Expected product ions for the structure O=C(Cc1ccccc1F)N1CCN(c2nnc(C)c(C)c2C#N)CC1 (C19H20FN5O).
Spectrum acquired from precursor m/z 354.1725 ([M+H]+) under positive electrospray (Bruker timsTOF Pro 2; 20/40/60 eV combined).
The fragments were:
219.1457 100
134.0720 84
354.1748 79 C19H21FN5O+
175.0965 75 C9H11N4+
311.1325 56 C17H16FN4O+
